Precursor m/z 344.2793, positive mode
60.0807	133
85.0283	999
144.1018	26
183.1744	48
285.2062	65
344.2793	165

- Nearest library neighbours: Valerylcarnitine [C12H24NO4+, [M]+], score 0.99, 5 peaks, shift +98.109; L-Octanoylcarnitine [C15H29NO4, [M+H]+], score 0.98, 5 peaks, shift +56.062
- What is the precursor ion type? [M]+
- Which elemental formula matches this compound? C19H38NO4+
- Report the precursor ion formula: C19H38NO4+
- What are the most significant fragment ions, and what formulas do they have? 285.2062 C16H29O4+; 183.1744 C12H23O+; 85.0283 C4H5O2+; 60.0807 C3H10N+
- Classification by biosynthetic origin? Fatty acids; Fatty esters
- Output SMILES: C(CCCCCCCCCC)C(=O)OC(CC(=O)O)C[N+](C)(C)C
- Structure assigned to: Lauroylcarnitine
- Taxa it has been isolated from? Homo sapiens
- Instrument: Orbitrap ID-X
- Energy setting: NCE 30
